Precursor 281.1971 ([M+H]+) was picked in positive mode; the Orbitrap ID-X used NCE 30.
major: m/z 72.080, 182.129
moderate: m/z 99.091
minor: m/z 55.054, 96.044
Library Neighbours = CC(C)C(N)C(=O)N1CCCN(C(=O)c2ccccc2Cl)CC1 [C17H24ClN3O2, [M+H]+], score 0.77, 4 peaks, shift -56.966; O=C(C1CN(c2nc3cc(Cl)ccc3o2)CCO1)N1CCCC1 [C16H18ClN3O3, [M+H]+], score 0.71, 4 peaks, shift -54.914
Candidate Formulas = C14H24N4O2 (-0.4 ppm), C9H25ClN8 (+2.7 ppm), C13H28O6 (+4.4 ppm), C11H25FN4O3 (-4.4 ppm)
Formula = C14H24N4O2
Fragments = 182.129 C9H16N3O+; 99.091 C5H11N2+; 72.080 C4H10N+; 55.054 C4H7+
Diagnostic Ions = 72.080 = valine immonium
Smiles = Cc1cc(CN2CCN(C(=O)C(N)C(C)C)CC2)on1
